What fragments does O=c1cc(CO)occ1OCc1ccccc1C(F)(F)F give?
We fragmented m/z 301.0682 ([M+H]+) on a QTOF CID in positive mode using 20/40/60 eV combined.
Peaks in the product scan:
m/z	relative abundance
109.045	31
119.030	3
159.042	100
301.069	2
